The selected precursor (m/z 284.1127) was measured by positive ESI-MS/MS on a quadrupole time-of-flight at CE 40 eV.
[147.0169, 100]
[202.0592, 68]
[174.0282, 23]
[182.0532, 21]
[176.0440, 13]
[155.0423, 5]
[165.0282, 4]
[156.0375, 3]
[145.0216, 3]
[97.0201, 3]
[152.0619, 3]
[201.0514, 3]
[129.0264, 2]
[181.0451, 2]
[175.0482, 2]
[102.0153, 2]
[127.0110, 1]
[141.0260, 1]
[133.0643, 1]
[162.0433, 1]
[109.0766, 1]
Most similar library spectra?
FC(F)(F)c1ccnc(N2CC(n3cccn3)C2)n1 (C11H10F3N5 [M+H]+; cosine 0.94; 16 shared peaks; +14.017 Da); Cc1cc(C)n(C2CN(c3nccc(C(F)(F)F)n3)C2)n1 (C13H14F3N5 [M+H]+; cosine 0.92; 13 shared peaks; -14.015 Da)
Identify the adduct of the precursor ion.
[M+H]+
Which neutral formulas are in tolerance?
C9H14ClN9 (-2.3 ppm), C12H12F3N5 (+3.3 ppm), C11H22FNO2S2 (-7.7 ppm), C11H14FN5O3 (-9.3 ppm); 21 CHNOPSFCl formulas within 10 ppm
Molecular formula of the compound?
C12H12F3N5
Report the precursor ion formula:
C12H13F3N5+
What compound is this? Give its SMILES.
Cc1cnn(C2CN(c3nccc(C(F)(F)F)n3)C2)c1
